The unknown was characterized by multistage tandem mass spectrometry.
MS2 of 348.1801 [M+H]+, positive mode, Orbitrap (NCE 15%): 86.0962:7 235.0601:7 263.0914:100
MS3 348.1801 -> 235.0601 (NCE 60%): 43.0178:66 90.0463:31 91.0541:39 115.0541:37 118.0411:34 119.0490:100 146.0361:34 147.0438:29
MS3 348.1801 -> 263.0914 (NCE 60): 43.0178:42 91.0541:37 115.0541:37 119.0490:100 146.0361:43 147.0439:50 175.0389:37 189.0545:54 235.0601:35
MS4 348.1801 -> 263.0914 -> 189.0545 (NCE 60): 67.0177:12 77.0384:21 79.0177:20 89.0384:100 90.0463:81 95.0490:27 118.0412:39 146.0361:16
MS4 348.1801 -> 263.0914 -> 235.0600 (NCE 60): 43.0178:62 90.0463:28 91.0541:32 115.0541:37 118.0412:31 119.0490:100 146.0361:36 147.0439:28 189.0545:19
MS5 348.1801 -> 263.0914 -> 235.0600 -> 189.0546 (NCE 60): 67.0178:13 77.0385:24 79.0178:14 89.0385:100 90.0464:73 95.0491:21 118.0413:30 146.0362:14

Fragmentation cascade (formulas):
C19H26NO5+ -(C7H15N)-> C12H11O5+
C19H26NO5+ -(C5H11N)-> C14H15O5+ -(C3H6O2)-> C11H9O3+
C19H26NO5+ -(C5H11N)-> C14H15O5+ -(C2H4)-> C12H11O5+ -(CH2O2)-> C11H9O3+
FORMULA	C19H25NO5
SMILES	CCOC(=O)c1c(C)oc2c(CN3CCCCC3)cc(OC)c(O)c12
